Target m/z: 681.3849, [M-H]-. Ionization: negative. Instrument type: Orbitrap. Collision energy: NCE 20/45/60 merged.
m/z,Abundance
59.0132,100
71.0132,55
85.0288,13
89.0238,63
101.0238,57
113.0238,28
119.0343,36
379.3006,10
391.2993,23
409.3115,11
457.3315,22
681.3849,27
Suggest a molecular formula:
C36H58O12
Interpret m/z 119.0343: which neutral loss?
C32H50O8
Functional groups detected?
carboxylic acid, alcohol, glycoside
Predicted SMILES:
CC1(C)CCC2(C(=O)O)C(O)CC3(C)C(=CCC4C5(C)CC(O)C(OC6OC(CO)C(O)C(O)C6O)C(CO)(CO)C5CCC43C)C2C1
What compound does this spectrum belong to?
3-O-beta-D-Glucopyranosylplatycodigenin
